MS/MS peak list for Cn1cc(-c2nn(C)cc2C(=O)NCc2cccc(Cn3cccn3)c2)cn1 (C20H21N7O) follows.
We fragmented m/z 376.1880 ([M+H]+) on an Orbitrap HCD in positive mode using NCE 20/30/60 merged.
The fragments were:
91.0541 6 C7H7+
105.0698 12 C8H9+
118.0651 9 C8H8N+
148.0505 11
162.0662 4
175.0615 9 C8H7N4O+
189.0770 100 C9H9N4O+
263.1292 10
265.1449 5
291.1242 8 C17H15N4O+
308.1508 15 C17H18N5O+
376.1877 7 C20H22N7O+
